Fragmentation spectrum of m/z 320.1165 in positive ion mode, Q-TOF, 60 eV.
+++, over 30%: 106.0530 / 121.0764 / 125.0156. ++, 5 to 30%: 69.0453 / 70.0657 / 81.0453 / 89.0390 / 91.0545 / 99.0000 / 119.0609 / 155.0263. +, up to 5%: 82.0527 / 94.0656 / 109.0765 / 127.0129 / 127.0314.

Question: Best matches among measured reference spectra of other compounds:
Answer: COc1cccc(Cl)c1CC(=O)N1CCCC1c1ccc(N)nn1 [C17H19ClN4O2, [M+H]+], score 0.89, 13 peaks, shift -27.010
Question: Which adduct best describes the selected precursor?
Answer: [M+H]+
Question: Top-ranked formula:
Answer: C16H18ClN3O2
Question: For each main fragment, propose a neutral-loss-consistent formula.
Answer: 125.0156 C7H6Cl+, 121.0764 C7H9N2+, 106.0530 C6H6N2+
Question: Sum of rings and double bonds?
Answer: 9
Question: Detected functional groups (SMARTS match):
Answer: amide, methoxy, benzene ring, pyrrolidine, imidazole, aryl chloride
Question: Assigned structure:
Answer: COc1cccc(Cl)c1CC(=O)N1CCCC1c1ncc[nH]1
Question: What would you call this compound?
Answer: 2-(2-chloro-6-methoxyphenyl)-1-[2-(1H-imidazol-2-yl)pyrrolidin-1-yl]ethan-1-one
